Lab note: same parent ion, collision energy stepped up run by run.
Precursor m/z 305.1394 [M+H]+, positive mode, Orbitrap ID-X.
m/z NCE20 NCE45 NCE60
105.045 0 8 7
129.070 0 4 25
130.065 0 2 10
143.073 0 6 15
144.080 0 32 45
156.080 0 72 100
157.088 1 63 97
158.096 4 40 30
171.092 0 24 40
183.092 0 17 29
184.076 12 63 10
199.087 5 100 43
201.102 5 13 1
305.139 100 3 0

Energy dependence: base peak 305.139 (C18H17N4O+) at low CE -> 156.080 (C11H10N+) at high CE.
{"fragments": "201.102 C12H13N2O+, 199.087 C12H11N2O+, 184.076 C12H10NO+, 183.092 C12H11N2+, 171.092 C11H11N2+, 158.096 C11H12N+, 157.088 C11H11N+, 156.080 C11H10N+", "formula": "C18H16N4O", "smiles": "Cc1ccc2nc(C)c(C(=O)NN=Cc3cccnc3)cc2c1"}
